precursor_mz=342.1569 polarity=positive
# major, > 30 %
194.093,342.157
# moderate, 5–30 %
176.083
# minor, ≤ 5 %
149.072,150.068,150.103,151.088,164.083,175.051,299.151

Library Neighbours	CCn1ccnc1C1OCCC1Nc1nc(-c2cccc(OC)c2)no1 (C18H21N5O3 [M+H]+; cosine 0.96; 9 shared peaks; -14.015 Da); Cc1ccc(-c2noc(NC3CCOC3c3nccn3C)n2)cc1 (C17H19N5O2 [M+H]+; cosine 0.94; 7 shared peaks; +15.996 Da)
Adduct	[M+H]+
Candidate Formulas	C17H19N5O3 (+2.4 ppm), C13H23F3N3O2P (+4.8 ppm), C12H28ClN5S2 (+6.3 ppm), C14H25F2NO4S (+7.0 ppm), C15H18F3N5O (+9.6 ppm); 43 CHNOPSFCl formulas within 10 ppm
Formula	C17H19N5O3
Smiles	COc1cccc(-c2noc(NC3CCOC3c3nccn3C)n2)c1
Instrument	Bruker timsTOF Pro 2
Collision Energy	20 eV
Ccs	180.4
